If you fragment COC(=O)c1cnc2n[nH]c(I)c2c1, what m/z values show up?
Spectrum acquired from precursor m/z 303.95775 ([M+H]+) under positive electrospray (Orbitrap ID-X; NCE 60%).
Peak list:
Mz: 91.02865, height: 4 | Mz: 118.02840, height: 9 | Mz: 118.03950, height: 16 | Mz: 136.05016, height: 2 | Mz: 146.03439, height: 100 | Mz: 176.04507, height: 4 | Mz: 177.05290, height: 5
